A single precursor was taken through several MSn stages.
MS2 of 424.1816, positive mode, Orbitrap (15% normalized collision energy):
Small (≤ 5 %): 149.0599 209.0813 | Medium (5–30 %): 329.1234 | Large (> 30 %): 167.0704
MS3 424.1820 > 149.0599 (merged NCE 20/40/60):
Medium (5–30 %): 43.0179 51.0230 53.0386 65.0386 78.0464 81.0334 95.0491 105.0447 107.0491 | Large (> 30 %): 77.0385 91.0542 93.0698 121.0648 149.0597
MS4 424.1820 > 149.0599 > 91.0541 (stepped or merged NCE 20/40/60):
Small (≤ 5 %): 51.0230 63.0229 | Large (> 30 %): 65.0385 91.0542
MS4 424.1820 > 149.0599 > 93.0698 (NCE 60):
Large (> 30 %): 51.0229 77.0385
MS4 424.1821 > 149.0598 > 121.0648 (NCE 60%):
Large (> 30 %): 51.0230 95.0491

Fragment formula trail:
C17H30NO11+ -(C8H21NO9)-> C9H9O2+ -(C2H2O2)-> C7H7+
C17H30NO11+ -(C8H21NO9)-> C9H9O2+ -(C2O2)-> C7H9+
C17H30NO11+ -(C8H21NO9)-> C9H9O2+ -(CO)-> C8H9O+
1. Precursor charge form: [M+NH4]+
2. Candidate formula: C17H26O11
3. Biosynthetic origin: Terpenoids > Monoterpenoids
4. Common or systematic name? 8-O-Acetylharpagide
5. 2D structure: CC(=O)OC1(C)CC(O)C2(O)C=COC(OC3OC(CO)C(O)C(O)C3O)C12
